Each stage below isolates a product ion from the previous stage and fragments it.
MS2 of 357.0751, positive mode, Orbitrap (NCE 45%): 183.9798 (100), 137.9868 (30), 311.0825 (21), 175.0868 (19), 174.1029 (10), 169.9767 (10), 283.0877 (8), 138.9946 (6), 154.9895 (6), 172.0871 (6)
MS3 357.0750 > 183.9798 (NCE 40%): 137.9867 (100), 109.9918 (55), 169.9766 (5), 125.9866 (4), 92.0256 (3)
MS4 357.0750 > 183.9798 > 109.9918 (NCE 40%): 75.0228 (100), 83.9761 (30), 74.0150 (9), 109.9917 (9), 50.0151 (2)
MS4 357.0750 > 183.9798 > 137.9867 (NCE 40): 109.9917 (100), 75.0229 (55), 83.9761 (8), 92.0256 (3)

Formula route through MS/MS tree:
C17H14ClN4O3+ -(C10H11N3)-> C7H3ClNO3+ -(CNO3)-> C6H3Cl+
C17H14ClN4O3+ -(C10H11N3)-> C7H3ClNO3+ -(NO2)-> C7H3ClO+
Question: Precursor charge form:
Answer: [M+H]+
Question: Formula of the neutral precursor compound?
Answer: C17H13ClN4O3
Question: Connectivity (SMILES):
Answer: Cc1cc(NC(=O)c2cc([N+](=O)[O-])ccc2Cl)n(-c2ccccc2)n1
